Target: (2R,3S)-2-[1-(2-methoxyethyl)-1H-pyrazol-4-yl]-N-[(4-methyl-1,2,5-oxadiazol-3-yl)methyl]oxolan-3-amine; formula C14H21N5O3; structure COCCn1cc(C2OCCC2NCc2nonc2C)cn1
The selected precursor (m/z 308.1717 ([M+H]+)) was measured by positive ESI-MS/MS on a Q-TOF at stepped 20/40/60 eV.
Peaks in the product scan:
**ABUNDANT** 308.1719, 251.1505, 224.1397, 194.1290, 182.0932, 139.0871
**LESS ABUNDANT** 211.1316, 127.0870
CCS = 166.7
